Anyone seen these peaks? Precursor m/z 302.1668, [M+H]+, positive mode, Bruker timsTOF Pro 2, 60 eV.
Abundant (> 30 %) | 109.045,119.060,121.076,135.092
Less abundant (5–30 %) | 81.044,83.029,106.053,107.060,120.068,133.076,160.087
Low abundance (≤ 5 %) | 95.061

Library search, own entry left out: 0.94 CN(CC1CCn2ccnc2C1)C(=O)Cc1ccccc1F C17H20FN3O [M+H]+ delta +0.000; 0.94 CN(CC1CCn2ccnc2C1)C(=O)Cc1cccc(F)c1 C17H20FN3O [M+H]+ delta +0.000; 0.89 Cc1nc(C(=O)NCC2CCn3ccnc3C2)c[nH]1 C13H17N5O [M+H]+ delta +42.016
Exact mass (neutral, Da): 301.1590
Neutral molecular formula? C17H20FN3O
Peak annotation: 135.092 C8H11N2+, 133.076 C8H9N2+, 121.076 C7H9N2+, 120.068 C7H8N2+, 119.060 C7H7N2+, 109.045 C7H6F+, 107.060 C6H7N2+, 81.044 C4H5N2+
Which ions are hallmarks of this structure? 109.045 = fluorobenzyl
Propose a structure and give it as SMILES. CN(CC1CCn2ccnc2C1)C(=O)Cc1ccc(F)cc1
